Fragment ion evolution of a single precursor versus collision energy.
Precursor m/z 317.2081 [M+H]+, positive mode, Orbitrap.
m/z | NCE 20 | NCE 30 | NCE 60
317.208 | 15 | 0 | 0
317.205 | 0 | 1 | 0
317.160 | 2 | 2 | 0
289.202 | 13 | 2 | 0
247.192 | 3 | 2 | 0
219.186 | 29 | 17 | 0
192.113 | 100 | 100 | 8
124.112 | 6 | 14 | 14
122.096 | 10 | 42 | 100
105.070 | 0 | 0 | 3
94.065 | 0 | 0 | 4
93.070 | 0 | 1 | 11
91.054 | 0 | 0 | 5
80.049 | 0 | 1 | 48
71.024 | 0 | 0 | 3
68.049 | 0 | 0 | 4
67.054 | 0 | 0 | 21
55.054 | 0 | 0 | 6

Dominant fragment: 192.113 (C10H14N3O+) at low energy, 122.096 (C8H12N+) at high energy.
Fragments	192.113 C10H14N3O+, 124.112 C8H14N+, 122.096 C8H12N+, 93.070 C7H9+, 80.049 C5H6N+, 67.054 C5H7+
Formula	C16H24N6O
Smiles	c1(C(C)(C)C)cn(C2CC3CCC(C2)N3Cc2nnco2)nn1
